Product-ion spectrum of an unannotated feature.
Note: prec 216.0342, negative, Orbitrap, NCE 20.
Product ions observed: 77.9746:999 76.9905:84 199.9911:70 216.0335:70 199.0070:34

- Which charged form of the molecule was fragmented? [M-H]-
- From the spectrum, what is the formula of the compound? C7H9FN3O2P
- Assigned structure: NP(N)(=O)NC(=O)c1ccc(F)cc1
- Record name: Flurofamide
